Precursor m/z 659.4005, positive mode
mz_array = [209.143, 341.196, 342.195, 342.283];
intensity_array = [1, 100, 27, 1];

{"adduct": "[2M+Na]+", "neutral_mass": "318.2056", "formula": "C17H26N4O2", "instrument": "Bruker timsTOF Pro 2", "collision_energy": "40 eV", "ccs": "276.1"}
